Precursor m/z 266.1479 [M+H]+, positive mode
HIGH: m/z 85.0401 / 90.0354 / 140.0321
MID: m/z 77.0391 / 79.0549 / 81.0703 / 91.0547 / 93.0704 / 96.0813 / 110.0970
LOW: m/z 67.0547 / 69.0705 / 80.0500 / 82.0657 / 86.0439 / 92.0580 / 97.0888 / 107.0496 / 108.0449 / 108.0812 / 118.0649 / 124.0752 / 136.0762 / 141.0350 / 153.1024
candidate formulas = C11H18F3N3O (+1.6 ppm), C7H20N7O2P (-3.7 ppm), C13H19N3O3 (-7.6 ppm); 10 CHNOPSFCl formulas within 10 ppm
formula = C11H18F3N3O
fragments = 140.0321 C4H5F3NO+; 93.0704 C7H9+; 85.0401 C3H5N2O+
groups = primary amine; urea; pyrrolidine; trifluoromethyl
smiles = CN(CC(F)(F)F)C(=O)N1CC(N)C2(CCC2)C1
name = 8-amino-N-methyl-N-(2,2,2-trifluoroethyl)-6-azaspiro[3.4]octane-6-carboxamide
instrument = Bruker timsTOF Pro 2
collision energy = 40 eV
ccs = 154.7
